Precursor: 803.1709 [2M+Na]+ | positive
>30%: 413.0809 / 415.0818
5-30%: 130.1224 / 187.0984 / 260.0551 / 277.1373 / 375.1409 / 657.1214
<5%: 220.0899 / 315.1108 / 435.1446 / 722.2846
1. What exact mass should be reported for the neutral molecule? 390.0919
2. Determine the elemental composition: C15H22N2O6S2
3. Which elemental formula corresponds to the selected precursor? C30H44N4NaO12S4+
4. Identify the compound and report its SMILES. Cc1cc(S(=O)(=O)N2CCCC(S(=O)(=O)N(C)C)C2)ccc1C(=O)O
5. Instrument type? Bruker timsTOF Pro 2
6. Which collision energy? 60 eV
7. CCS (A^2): 269.5
